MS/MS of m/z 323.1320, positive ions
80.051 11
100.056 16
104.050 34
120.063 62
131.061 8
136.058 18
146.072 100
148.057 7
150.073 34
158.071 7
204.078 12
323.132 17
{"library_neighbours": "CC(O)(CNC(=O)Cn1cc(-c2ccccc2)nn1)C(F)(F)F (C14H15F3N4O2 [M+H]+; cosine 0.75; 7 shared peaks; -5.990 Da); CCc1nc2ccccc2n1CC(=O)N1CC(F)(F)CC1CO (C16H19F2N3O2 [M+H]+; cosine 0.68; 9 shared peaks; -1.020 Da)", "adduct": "[M+H]+", "formula": "C15H16F2N4O2", "precursor_ion": "C15H17F2N4O2+", "fragments": "158.071 C9H8N3+, 150.073 C6H10F2NO+, 148.057 C6H8F2NO+, 136.058 C5H8F2NO+, 120.063 C5H8F2N+, 104.050 C4H7FNO+, 100.056 C5H7FN+", "name": "1-[4,4-difluoro-2-(hydroxymethyl)pyrrolidin-1-yl]-2-(3-phenyl-1H-1,2,4-triazol-1-yl)ethan-1-one", "smiles": "O=C(Cn1cnc(-c2ccccc2)n1)N1CC(F)(F)CC1CO", "instrument": "Bruker timsTOF Pro 2", "collision_energy": "40 eV", "ccs": "176.8"}
